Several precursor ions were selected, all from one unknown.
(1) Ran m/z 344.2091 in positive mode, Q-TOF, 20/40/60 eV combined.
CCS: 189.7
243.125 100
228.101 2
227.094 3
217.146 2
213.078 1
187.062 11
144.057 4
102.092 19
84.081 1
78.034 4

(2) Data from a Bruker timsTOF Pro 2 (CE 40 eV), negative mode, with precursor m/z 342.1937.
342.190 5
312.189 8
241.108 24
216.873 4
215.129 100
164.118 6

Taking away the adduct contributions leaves 343.2018 from 344.2091 as [M+H]+, 343.2010 from 342.1937 as [M-H]-.
formula	C18H25N5O2
fragments	from the [M+H]+ precursor, 243.125 C13H15N4O+, 187.062 C9H7N4O+, 144.057 C8H6N3+, 102.092 C5H12NO+, 78.034 C5H4N+
smiles	CC(C)(C)c1cc(NC(=O)N2CCCC2CO)n(-c2ccccn2)n1
